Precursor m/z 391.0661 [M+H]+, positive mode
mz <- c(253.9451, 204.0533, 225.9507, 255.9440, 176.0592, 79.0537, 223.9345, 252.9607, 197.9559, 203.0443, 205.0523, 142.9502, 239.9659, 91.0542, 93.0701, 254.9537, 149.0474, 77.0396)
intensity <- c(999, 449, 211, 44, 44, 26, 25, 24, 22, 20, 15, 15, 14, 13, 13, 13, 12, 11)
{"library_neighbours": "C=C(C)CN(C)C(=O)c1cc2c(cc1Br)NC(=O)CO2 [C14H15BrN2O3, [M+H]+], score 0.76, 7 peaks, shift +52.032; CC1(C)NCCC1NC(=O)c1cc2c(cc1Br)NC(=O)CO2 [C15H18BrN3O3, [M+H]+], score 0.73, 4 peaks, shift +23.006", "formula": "C18H19BrN2O3", "fragments": "253.9451 C9H5BrNO3+, 225.9507 C8H5BrNO2+, 204.0533 C10H8N2O3+, 176.0592 C9H8N2O2+", "smiles": "O=C1COc2cc(C(=O)N3CC(C4CC4)C3C3CC3)c(Br)cc2N1", "instrument": "Bruker timsTOF Pro 2", "collision_energy": "40 eV", "ccs": "181.6"}
